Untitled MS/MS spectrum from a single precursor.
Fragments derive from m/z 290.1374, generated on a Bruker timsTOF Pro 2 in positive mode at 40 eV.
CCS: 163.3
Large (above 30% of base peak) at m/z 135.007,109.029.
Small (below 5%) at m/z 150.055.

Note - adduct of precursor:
[M+H-NH3]+
Exact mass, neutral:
306.1580
Which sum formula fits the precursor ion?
C16H20NO4+
Neutral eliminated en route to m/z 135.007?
C9H17NO
Which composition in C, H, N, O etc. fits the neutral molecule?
C16H22N2O4
What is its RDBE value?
7
Predicted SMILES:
C1(C2COCCN(C(=O)c3ccoc3CC(N)=O)C2)CCC1
